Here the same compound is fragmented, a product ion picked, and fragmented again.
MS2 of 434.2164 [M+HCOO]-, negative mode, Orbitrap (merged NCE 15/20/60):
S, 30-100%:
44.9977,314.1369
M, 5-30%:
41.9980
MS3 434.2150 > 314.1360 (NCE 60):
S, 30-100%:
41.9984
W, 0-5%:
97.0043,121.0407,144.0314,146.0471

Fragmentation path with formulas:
C19H28N7O5- -(C5H12O3)-> C14H16N7O2-
{"formula": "C18H27N7O3", "smiles": "c12ccc(N3CCCC3)nn1c(CNC(=O)C(C)NC(=O)OC(C)(C)C)nn2"}
